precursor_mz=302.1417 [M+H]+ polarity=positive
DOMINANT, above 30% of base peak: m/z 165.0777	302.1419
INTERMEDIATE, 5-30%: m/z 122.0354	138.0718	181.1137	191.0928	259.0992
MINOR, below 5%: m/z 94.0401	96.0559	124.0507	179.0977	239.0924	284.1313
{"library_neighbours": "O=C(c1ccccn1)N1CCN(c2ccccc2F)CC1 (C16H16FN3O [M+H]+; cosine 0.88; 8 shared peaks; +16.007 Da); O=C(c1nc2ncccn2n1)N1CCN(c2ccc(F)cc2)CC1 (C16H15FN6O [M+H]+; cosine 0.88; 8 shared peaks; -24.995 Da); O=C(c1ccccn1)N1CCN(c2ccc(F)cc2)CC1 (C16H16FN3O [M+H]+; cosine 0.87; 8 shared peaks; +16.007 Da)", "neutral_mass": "301.1339", "candidate_formulas": "C15H16FN5O (+1.8 ppm), C11H21F2NO6 (+2.4 ppm), C11H22ClF2N3O2 (-8.1 ppm); 30 CHNOPSFCl formulas within 10 ppm", "formula": "C15H16FN5O", "fragments": "259.0992 C13H12FN4O+; 191.0928 C9H11N4O+; 165.0777 C7H9N4O+", "groups": "amide; aniline nitrogen; benzene ring; piperazine; aryl fluoride", "smiles": "N1(c2ccccc2F)CCN(C(=O)c2nccnc2N)CC1", "name": "3-[4-(2-fluorophenyl)piperazine-1-carbonyl]pyrazin-2-amine", "instrument": "Bruker timsTOF Pro 2", "collision_energy": "20 eV", "ccs": "169.0"}
